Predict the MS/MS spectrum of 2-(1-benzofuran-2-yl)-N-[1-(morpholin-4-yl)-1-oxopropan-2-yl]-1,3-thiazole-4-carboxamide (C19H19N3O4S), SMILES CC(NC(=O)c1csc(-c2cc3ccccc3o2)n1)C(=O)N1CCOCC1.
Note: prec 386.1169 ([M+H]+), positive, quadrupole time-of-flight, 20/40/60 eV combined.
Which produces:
strong (>30%): 156.0454 228.0123 271.0553
medium (5-30%): 88.0761 149.0060 200.0176 246.0229 299.0496
CCS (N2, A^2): 271.3
